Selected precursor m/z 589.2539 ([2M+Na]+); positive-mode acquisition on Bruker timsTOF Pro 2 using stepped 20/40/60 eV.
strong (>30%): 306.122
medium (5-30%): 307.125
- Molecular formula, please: C16H17N3O2
